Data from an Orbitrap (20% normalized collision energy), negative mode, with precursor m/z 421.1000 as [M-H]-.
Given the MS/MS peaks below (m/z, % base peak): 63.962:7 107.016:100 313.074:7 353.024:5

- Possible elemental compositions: C20H23ClN2O4S (+1.4 ppm), C14H18F3N6O4P (-1.5 ppm), C18H25ClF2N2OS2 (+1.9 ppm); 123 CHNOPSFCl formulas within 5 ppm
- Neutral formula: C20H23ClN2O4S
- Annotate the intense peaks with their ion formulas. 313.074 C17H14ClN2O2-; 63.962 O2S-
- Structure, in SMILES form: CCCS(=O)(=O)N1CCCc2cc(NC(=O)c3cc(Cl)ccc3OC)ccc21
- Substance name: 5-chloro-2-methoxy-N-[1-(propane-1-sulfonyl)-1,2,3,4-tetrahydroquinolin-6-yl]benzamide
